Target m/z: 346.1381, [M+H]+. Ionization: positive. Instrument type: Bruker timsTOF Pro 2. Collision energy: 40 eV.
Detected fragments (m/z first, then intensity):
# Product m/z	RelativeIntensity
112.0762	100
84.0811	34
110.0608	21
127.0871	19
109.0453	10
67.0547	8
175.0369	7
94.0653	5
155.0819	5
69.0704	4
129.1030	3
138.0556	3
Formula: C15H18F3N3O3
Smiles: NC(=O)C1CCN(C(=O)NCc2ccccc2OC(F)(F)F)CC1
